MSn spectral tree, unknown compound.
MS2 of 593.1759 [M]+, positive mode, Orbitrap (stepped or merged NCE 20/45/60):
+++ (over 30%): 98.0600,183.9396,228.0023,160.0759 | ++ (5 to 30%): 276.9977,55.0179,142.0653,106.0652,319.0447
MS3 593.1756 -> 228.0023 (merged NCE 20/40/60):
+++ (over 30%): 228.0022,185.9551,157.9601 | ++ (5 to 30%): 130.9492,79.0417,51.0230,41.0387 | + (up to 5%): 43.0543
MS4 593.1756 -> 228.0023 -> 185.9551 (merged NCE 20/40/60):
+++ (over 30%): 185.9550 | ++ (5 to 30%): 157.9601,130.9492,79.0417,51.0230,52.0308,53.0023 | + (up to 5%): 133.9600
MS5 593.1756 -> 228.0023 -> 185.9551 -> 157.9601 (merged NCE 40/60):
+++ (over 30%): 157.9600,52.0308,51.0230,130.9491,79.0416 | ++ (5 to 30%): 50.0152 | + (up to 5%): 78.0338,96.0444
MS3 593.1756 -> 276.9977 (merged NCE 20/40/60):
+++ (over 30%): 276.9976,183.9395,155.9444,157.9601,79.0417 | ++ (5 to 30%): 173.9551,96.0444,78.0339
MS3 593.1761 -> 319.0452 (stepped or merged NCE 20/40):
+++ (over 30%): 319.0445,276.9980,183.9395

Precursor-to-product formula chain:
C30H34BrN4O4+ -(C21H23N3O3)-> C9H11BrNO+ -(C3H6)-> C6H5BrNO+ -(CO)-> C5H5BrN+
C30H34BrN4O4+ -(C18H24N2O3)-> C12H10BrN2O+
Formula	C30H34BrN4O4+
Smiles	C(CN(C(=O)c1cc(Br)c[n+](CCC)c1)c1ccccc1)C(=O)NCCOC(=O)N1CCc2ccccc2C1
